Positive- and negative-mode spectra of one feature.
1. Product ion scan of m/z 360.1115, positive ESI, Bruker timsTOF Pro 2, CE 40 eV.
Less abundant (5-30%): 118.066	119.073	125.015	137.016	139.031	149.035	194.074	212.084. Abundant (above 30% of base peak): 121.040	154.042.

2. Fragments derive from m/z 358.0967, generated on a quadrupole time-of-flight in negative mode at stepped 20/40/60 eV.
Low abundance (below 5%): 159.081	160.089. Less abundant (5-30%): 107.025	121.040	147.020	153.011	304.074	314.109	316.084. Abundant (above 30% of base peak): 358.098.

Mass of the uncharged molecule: 359.1042 from 360.1115 as [M+H]+; 359.1040 from 358.0967 as [M-H]-.
Formula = C18H18ClN3O3
Fragments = from the [M-H]- precursor, 316.084 C16H15ClN3O2-, 304.074 C16H15ClNO3-, 153.011 C8H6ClO-, 147.020 C7H3N2O2-, 121.040 C6H5N2O-
Smiles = Cc1onc(CC(=O)N2CC(c3ccccc3Cl)OCC2C)c1C#N
